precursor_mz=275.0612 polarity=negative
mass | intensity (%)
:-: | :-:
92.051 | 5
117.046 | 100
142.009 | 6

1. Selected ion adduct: [M-H]-
2. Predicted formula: C12H12N4O2S
3. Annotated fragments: 142.009 C4H4N3OS-; 92.051 C6H6N-
4. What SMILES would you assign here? c1ccccc1NC(=O)CSc1nc(=O)c(C)n[nH]1
5. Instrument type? Bruker timsTOF Pro 2
6. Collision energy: 60 eV
7. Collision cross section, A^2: 159.5
